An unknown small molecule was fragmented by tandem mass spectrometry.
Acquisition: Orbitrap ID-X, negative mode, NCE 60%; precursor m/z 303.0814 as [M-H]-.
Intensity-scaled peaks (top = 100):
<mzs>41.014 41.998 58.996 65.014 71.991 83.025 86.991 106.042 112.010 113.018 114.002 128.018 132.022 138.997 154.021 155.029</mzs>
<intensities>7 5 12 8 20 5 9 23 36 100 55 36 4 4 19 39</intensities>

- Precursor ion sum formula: C15H15N2O3S-
- What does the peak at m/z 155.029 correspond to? C6H7N2OS-
- Molecular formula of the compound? C15H16N2O3S
- Substructures: amide; ketone; methoxy; benzene ring; thiazole
- Structure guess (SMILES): COc1ccc(CC(=O)Nc2nc(C)c(C(C)=O)s2)cc1
